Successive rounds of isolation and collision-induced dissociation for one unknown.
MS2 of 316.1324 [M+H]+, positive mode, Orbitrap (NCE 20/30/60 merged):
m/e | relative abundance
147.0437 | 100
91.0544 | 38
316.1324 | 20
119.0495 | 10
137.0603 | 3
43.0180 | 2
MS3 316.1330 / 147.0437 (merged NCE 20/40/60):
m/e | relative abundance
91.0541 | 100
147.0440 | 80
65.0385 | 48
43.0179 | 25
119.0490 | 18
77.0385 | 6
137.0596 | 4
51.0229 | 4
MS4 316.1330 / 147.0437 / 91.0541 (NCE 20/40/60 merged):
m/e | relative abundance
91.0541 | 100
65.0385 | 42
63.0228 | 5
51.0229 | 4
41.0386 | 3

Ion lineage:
C21H18NO2+, minus C12H11N gives C9H7O2+, minus C2O2 gives C7H7+
Question: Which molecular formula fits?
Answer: C21H17NO2
Question: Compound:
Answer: 4-acetyl-N-(biphenyl-2-yl)benzamide
Question: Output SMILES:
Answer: CC(=O)c1ccc(C(=O)Nc2ccccc2-c2ccccc2)cc1
